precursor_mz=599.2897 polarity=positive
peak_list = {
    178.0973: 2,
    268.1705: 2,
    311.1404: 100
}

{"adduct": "[2M+Na]+", "formula": "C13H24N2O3S", "precursor_ion": "C26H48N4NaO6S2+", "instrument": "Bruker timsTOF Pro 2", "collision_energy": "60 eV", "ccs": "236.1"}
